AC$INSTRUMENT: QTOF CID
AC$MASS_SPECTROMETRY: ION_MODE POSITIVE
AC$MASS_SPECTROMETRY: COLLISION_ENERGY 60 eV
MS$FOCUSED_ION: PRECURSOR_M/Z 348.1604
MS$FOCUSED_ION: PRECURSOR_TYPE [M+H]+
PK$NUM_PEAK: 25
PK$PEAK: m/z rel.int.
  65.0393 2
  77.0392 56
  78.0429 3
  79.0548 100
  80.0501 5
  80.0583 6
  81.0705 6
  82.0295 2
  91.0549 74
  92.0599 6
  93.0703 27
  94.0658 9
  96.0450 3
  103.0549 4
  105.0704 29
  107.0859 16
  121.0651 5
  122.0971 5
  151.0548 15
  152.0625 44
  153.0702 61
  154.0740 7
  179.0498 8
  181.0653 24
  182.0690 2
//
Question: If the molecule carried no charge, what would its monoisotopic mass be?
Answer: 347.1521
Question: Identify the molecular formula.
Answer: C22H21NO3
Question: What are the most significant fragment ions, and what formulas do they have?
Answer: 181.0653 C13H9O+, 153.0702 C12H9+, 152.0625 C12H8+, 105.0704 C8H9+, 93.0703 C7H9+, 91.0549 C7H7+, 79.0548 C6H7+, 77.0392 C6H5+
Question: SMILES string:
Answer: O=C(O)c1ccccc1-c1ccccc1C(=O)N1CC2CC=CCC2C1
